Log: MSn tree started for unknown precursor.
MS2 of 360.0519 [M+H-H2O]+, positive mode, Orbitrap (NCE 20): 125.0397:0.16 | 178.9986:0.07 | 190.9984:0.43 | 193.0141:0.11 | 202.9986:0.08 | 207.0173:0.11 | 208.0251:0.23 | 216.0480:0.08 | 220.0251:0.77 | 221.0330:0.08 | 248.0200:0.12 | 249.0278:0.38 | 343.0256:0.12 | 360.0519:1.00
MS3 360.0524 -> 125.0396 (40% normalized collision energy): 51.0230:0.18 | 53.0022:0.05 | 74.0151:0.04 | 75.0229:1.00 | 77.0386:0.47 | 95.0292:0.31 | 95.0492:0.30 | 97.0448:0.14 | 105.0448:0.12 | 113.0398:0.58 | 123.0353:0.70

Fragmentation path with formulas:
C18H15FNO2S2+ -(C11H9NOS2)-> C7H6FO+
Q: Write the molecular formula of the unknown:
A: C18H16FNO3S2
Q: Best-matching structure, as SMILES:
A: O=C(COc1ccccc1F)NCC(O)c1ccc(-c2cccs2)s1
